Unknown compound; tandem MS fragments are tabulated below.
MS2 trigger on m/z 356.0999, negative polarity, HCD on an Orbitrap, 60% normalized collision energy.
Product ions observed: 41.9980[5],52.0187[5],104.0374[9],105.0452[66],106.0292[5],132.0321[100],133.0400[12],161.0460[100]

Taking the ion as [M+HCOO]-, the neutral mass is 356.0999 - 44.9982 = 311.1017 Da.
Q: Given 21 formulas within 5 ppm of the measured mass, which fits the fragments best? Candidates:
C13H15F2N5S +0.2 ppm, 100%
C15H13N5O3 -0.5 ppm, 100%
C10H14ClN9O +2.3 ppm, 100%
C9H14N9O2P +2.9 ppm, 100%
C12H14FN5O4 -4.1 ppm, 100%
Fragment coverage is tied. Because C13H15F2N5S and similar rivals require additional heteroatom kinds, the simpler C15H13N5O3 is chosen (-0.5 ppm; RDBE 12).
My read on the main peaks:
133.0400 C7H5N2O-, loss of C9H9N3O4
106.0292 C6H4NO-, loss of C10H10N4O4
105.0452 C6H5N2-, loss of C10H9N3O5
104.0374 C6H4N2-, loss of C10H10N3O5
41.9980 CNO-, loss of C15H14N4O4; cyanate
Suggested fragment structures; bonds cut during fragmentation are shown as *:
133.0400 *NC(=O)Nc1ccc(*)cc1
106.0292 *Nc1ccc(O*)cc1
The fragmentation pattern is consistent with O(C)c1ccc(NC(=O)Nc2ccc3[nH]nnc(=O)c3c2)cc1, formula C15H13N5O3.
